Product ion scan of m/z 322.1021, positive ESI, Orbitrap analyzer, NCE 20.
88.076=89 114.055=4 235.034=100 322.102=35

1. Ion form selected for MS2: [M+H]+
2. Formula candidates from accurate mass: C15H16FN3O2S (+0.3 ppm), C15H13F6N (-1.2 ppm), C14H18ClF2NO3 (+1.5 ppm), C18H15N3OS (+3.9 ppm), C10H16F5N3OS (+4.4 ppm); 29 CHNOPSFCl formulas within 5 ppm
3. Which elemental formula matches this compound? C15H16FN3O2S
4. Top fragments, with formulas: 235.034 C11H8FN2OS+; 114.055 C5H8NO2+; 88.076 C4H10NO+
5. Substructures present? urea; benzene ring; morpholine; thiazole; aryl fluoride
6. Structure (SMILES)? O=C(Nc1ncc(Cc2cccc(F)c2)s1)N1CCOCC1
